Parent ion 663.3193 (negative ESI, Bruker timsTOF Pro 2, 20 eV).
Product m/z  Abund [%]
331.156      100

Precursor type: [2M-H]-. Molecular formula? C20H20N4O. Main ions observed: 331.156 C20H19N4O-.
